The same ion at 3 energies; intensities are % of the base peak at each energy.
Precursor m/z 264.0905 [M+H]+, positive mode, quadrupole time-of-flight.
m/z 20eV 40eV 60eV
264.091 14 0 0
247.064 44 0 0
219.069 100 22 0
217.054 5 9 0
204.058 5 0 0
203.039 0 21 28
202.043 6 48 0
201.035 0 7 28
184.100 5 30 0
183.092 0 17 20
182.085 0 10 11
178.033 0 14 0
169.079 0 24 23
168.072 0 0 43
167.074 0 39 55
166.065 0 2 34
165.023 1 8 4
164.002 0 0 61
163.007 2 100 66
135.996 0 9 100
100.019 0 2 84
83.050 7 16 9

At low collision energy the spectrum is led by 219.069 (C12H12ClN2+); at high energy, 135.996 (C7H3ClN+) takes over.
Question: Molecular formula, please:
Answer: C13H14ClN3O
Question: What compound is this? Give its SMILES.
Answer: CC1CN(c2cc(Cl)ccc2C#N)CC1C(N)=O
